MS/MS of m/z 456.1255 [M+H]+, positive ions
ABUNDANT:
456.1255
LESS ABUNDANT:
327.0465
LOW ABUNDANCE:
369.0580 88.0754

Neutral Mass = 455.1183
Formula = C22H22ClN5O2S
Precursor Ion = C22H23ClN5O2S+
Fragments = 369.0580 C18H14ClN4OS+; 327.0465 C16H12ClN4S+
Rdbe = 14
Name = Apafant
Smiles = Cc1nnc2n1-c1sc(CCC(=O)N3CCOCC3)cc1C(c1ccccc1Cl)=NC2
Instrument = Orbitrap ID-X
Collision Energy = NCE 20
